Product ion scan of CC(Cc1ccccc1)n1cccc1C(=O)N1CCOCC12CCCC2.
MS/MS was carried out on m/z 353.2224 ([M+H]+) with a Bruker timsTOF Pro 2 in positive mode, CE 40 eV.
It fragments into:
91.055 = 100 <C7H7+>
94.030 = 22 <C5H4NO+>
119.086 = 23 <C9H11+>
137.072 = 17 <C7H9N2O+>
145.066 = 78
184.113 = 30 <C13H14N+>
194.097 = 18 <C14H12N+>
212.108 = 56 <C14H14NO+>
Collision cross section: 179.7
